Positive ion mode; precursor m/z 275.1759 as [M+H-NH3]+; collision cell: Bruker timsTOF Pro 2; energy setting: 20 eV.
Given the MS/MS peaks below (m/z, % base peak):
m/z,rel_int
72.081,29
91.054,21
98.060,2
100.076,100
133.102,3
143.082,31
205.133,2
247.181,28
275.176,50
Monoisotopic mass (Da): 291.1947
What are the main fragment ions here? 247.181 C15H23N2O+; 143.082 C6H11N2O2+; 100.076 C5H10NO+; 91.054 C7H7+; 72.081 C4H10N+
Which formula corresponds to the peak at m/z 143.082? C6H11N2O2+
Which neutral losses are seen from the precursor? CO (carbon monoxide) to 247.181
Which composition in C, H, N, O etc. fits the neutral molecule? C16H25N3O2
Predicted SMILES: CC(CCc1ccccc1)NC(=O)NCC(C)(C)C(N)=O
